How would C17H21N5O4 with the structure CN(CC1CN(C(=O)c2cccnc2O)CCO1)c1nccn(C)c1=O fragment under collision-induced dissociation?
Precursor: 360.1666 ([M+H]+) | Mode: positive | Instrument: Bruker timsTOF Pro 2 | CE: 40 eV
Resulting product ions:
(80.051; 6)[C5H6N+]  (94.030; 5)[C5H4NO+]  (94.066; 2)[C6H8N+]  (100.077; 13)[C5H10NO+]  (111.056; 11)[C5H7N2O+]  (121.041; 5)[C6H5N2O+]  (122.025; 58)[C6H4NO2+]  (125.072; 3)[C6H9N2O+]  (137.072; 7)[C7H9N2O+]  (140.083; 9)[C6H10N3O+]  (150.103; 4)[C8H12N3+]  (152.082; 45)[C7H10N3O+]  (164.082; 2)[C8H10N3O+]  (165.067; 17)[C8H9N2O2+]  (166.098; 4)[C8H12N3O+]  (178.098; 100)[C9H12N3O+]  (196.109; 40)[C9H14N3O2+]  (239.151; 92)[C11H19N4O2+]  (360.168; 11)[C17H22N5O4+]
CCS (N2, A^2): 175.2
